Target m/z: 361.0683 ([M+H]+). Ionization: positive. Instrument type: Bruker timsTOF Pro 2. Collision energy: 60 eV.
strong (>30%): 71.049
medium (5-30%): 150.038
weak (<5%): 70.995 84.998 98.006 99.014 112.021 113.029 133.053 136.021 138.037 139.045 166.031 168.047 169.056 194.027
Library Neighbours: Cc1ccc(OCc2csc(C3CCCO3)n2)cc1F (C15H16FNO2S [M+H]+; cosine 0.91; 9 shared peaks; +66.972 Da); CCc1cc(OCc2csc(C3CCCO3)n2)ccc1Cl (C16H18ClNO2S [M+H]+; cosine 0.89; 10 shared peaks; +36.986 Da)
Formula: C17H16N2O3S2
Smiles: c1csc(Oc2ccc(OCc3csc(C4CCCO4)n3)cc2)n1
Name: 2-(oxolan-2-yl)-4-{[4-(1,3-thiazol-2-yloxy)phenoxy]methyl}-1,3-thiazole
